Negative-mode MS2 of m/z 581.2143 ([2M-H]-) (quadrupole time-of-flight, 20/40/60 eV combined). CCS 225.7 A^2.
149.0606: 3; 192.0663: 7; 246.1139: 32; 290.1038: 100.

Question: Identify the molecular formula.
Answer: C15H17NO5
Question: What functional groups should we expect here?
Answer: carboxylic acid, amide, benzene ring, pyrrolidine
Question: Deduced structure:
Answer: C1C(C(=O)O)CCN1C(=O)c1ccc2c(c1)OCCCO2
Question: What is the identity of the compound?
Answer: 1-(3,4-dihydro-2H-1,5-benzodioxepine-7-carbonyl)pyrrolidine-3-carboxylic acid
